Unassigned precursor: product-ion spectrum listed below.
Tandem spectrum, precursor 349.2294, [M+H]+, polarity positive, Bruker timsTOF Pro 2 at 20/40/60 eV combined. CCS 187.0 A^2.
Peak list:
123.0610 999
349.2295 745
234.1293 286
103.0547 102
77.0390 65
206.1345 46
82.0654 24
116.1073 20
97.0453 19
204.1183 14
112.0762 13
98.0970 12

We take [M+H]+, so the intact neutral weighs 349.2294 - 1.0073 = 348.2221 Da.
A 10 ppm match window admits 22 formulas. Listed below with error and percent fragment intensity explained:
C20H29FN2O2 +2.3 ppm, 100%
C12H28N8O4 -3.5 ppm, 87%
C13H26F2N8O +6.8 ppm, 90%
C15H32N4O3S +7.5 ppm, 90%
Assigned: C20H29FN2O2; ppm error +2.3; rings + double bonds 7.
With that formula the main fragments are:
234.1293 C14H17FNO+, loss of C6H13NO
206.1345 C13H17FN+, loss of C7H13NO2
123.0610 C8H8F+, loss of C12H22N2O2
103.0547 C8H7+, loss of C12H23FN2O2
77.0390 C6H5+, loss of C14H25FN2O2; phenyl
Interpreted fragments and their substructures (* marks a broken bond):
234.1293 *C(=O)C1CCN(Cc2cc(F)ccc2C)CC1
206.1345 *C1CCN(Cc2cc(F)ccc2C)CC1
123.0610 *Cc1cc(F)ccc1C
103.0547 *Cc1cc(*)ccc1C
Formula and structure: C20H29FN2O2; Cc1ccc(F)cc1CN1CCC(C(=O)N2CC(C)OC(C)C2)CC1
